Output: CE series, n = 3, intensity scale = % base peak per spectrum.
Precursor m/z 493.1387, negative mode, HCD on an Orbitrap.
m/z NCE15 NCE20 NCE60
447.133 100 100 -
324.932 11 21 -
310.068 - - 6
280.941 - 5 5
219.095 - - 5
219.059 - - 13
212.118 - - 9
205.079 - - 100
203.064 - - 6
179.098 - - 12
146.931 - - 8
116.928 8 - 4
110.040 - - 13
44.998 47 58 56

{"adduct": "[M+HCOO]-", "formula": "C21H25FN4O2S2", "smiles": "Cc1[nH]nc(-c2c(C)sc(C)c2S(=O)(=O)N2CCN(c3ccccc3F)CC2)c1C", "name": "1-{[4-(3,4-DIMETHYL-1H-PYRAZOL-5-YL)-2,5-DIMETHYLTHIOPHEN-3-YL]SULFONYL}-4-(2-FLUOROPHENYL)PIPERAZINE"}
